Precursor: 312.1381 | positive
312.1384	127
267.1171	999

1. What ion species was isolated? [M+H]+
2. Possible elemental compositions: C12H15F2N7O (+0.7 ppm), C14H21N3O3S (+1.5 ppm), C11H19F6NO2 (-3.8 ppm), C12H18FN7S (-6.5 ppm), C15H22NO4P (+7.0 ppm); 34 CHNOPSFCl formulas within 10 ppm
3. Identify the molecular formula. C14H21N3O3S
4. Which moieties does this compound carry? amide; tertiary amine; sulfonamide; benzene ring
5. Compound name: 2-(2-ethanesulfonamidoethyl)-1,2,3,4-tetrahydroisoquinoline-1-carboxamide
6. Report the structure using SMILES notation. c1ccc2c(c1)C(C(N)=O)N(CCNS(=O)(=O)CC)CC2
7. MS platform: Bruker timsTOF Pro 2
8. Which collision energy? 20 eV
9. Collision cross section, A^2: 168.6
